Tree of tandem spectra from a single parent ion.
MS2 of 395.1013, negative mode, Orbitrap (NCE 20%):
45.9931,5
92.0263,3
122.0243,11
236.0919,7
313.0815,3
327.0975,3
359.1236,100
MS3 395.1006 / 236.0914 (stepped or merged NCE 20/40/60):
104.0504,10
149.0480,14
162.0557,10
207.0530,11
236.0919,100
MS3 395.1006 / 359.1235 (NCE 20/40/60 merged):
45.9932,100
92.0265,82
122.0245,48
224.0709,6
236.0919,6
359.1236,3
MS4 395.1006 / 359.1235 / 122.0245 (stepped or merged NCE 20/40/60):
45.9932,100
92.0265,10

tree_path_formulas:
C18H20ClN2O6-, minus C6H6ClNO2 gives C12H14NO4-
C18H20ClN2O6-, minus ClH gives C18H19N2O6-, minus C12H15NO4 gives C6H4NO2-
1. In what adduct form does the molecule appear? [M+Cl]-
2. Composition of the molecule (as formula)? C18H20N2O6
3. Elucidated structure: c1([N+](=O)[O-])cccc(C2C(C(=O)OC)=C(C)NC(C)=C2C(=O)OCC)c1
4. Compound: nitrendipine
